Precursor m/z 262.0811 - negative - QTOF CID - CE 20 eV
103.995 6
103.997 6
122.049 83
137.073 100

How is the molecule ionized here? [M-H]-
Exact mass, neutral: 263.0882
What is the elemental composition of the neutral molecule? C10H12F3N3O2
Main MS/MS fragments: 122.049 C6H6N2O-, 103.995 C3F2NO-
Assigned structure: COc1ncc(C)cc1NC(=O)NCC(F)(F)F
